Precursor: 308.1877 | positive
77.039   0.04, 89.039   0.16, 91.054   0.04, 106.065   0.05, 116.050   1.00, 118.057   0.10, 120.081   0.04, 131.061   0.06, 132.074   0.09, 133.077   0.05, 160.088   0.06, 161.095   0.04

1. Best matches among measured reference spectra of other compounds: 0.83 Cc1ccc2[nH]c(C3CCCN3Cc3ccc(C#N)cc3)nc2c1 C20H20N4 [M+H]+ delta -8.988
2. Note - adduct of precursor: [M+H]+
3. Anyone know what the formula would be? C18H21N5
4. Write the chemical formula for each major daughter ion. 131.061 C8H7N2+; 116.050 C8H6N+; 89.039 C7H5+
5. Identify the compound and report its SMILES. c1cccc(C#N)c1CN1CCCC1c1ccc(N(C)C)nn1
6. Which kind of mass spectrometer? Bruker timsTOF Pro 2
7. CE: 60 eV
8. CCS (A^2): 171.6
